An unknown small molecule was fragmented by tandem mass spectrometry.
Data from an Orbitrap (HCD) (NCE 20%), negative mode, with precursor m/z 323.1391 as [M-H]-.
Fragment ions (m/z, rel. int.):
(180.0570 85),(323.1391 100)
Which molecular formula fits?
C19H20N2O3
What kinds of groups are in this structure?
carboxylic acid, amide, tertiary amine, benzene ring, piperazine
Proposed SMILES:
CN1CCN(C(=O)c2ccccc2-c2ccccc2C(=O)O)CC1
